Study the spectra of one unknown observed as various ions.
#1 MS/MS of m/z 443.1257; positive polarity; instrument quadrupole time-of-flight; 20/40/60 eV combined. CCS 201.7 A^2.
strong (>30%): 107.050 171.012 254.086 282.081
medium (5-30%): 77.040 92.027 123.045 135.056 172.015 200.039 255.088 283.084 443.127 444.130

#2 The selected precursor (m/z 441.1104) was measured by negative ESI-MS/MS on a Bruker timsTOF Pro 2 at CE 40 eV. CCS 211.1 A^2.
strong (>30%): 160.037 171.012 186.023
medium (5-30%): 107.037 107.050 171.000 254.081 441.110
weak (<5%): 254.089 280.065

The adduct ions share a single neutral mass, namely 442.1184 from 443.1257 as [M+H]+, 442.1177 from 441.1104 as [M-H]-.
formula: C20H21F3N2O4S
fragments: from the [M+H]+ precursor, 282.081 C13H16NO4S+
smiles: COc1ccc(S(=O)(=O)N2CCC(C(=O)Nc3ccc(C(F)(F)F)cc3)CC2)cc1
